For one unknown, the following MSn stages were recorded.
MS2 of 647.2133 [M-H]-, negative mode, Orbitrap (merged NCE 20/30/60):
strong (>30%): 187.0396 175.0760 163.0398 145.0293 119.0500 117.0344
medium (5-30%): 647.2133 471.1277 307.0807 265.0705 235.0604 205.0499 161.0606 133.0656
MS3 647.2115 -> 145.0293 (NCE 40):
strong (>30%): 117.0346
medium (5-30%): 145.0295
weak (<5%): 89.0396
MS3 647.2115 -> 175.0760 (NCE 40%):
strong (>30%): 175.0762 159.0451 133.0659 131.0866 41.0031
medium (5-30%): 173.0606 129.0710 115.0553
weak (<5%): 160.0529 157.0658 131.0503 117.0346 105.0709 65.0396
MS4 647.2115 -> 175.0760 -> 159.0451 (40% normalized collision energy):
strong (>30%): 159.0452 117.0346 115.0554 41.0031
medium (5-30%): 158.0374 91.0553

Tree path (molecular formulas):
C35H35O12- -(C26H30O10)-> C9H5O2-
C35H35O12- -(C24H24O10)-> C11H11O2- -(CH4)-> C10H7O2-
What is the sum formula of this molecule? C35H36O12. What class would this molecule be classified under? Phenylpropanoids and polyketides > Cinnamic acids and derivatives > Hydroxycinnamic acids and derivatives. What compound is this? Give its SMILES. CC1CC(OC2OC(COC(=O)C=Cc3ccc(O)cc3)C(OC(=O)C=Cc3ccc(O)cc3)C(O)C2O)Cc2cc(O)cc(O)c21. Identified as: feroxin B.
